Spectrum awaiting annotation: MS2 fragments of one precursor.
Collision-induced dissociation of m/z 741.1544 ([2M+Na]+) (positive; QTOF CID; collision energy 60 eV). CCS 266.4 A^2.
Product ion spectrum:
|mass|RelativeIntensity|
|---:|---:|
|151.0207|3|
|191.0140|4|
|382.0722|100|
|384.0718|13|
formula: C18H17NO5S
smiles: c1(C(=O)OC(C)C(=O)Nc2ccc3c(c2)OCO3)cc2c(s1)CCC2
